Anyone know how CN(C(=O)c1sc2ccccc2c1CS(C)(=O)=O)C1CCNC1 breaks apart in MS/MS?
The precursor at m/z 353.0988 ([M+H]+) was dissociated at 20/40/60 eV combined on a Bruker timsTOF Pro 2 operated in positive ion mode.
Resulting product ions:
x = [97.078, 135.027, 146.019, 147.027, 161.007, 175.022, 191.017, 204.048, 227.065, 253.000, 273.106, 353.100];
i = [8, 13, 10, 22, 6, 44, 55, 5, 7, 4, 50, 100];
ion = ["C5H9N2+", "C8H7S+", "C9H6S+", "C9H7S+", "C9H5OS+", "C10H7OS+", "", "C11H10NOS+", "C13H11N2S+", "C11H9O3S2+", "C15H17N2OS+", "C16H21N2O3S2+"]
Collision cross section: 178.3
